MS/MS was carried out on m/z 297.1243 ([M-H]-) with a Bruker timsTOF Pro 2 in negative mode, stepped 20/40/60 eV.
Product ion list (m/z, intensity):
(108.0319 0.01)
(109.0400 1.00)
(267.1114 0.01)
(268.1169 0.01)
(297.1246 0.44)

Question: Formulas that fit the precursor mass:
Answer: C17H18N2O3 (-0.6 ppm), C8H20FN6O3P (-0.9 ppm), C10H15FN8O2 (+4.6 ppm), C15H17F3N2O (+7.6 ppm), C11H20F2N2O5 (-8.2 ppm); 34 CHNOPSFCl formulas within 10 ppm
Question: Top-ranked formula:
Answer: C17H18N2O3
Question: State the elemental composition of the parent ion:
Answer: C17H17N2O3-
Question: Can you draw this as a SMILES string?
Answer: O=C(Nc1ncccc1O)C1CCCOC1c1ccccc1
